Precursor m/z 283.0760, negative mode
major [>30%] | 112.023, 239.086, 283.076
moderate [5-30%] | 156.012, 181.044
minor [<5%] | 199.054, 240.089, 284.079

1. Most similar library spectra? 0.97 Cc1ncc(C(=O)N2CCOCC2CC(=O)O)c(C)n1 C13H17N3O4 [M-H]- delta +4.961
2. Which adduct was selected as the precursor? [M-H]-
3. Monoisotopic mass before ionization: 284.0831
4. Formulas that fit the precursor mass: C12H16N2O4S (+0.7 ppm), C8H15F2N4O3P (-6.0 ppm), C18H11F3 (+7.0 ppm); 44 CHNOPSFCl formulas within 10 ppm
5. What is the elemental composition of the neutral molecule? C12H16N2O4S
6. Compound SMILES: Cc1nc(C(=O)N2CCOCC2CC(=O)O)c(C)s1
7. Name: 2-[4-(2,5-dimethyl-1,3-thiazole-4-carbonyl)morpholin-3-yl]acetic acid
8. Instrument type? Bruker timsTOF Pro 2
9. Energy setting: 20 eV
10. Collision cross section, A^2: 165.7
